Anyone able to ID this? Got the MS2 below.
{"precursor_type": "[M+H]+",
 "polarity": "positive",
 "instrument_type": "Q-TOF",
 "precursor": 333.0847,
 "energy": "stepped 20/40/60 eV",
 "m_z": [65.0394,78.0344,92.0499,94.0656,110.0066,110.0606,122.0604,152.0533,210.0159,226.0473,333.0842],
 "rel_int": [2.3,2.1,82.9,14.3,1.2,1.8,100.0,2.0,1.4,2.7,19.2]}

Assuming [M+H]+, subtracting the adduct gives 333.0847 - 1.0073 = 332.0774 Da for the neutral.
Accurate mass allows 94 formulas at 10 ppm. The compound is C15H16N4OS2 (+2.6 ppm, 10 rings plus double bonds).
What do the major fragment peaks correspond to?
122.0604 C7H8NO+, loss of C8H9N3S2
94.0656 C6H8N+, loss of C9H9N3OS2
92.0499 C6H6N+, loss of C9H11N3OS2
Give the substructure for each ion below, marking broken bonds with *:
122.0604 *Cc1cccnc1OC
94.0656 *Cc1cccnc1*
92.0499 *Cc1cccnc1*
Compound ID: 3-({[4-ethyl-5-(thiophen-2-yl)-4H-1,2,4-triazol-3-yl]sulfanyl}methyl)-2-methoxypyridine; molecular formula C15H16N4OS2; SMILES CCn1c(SCc2cccnc2OC)nnc1-c1cccs1
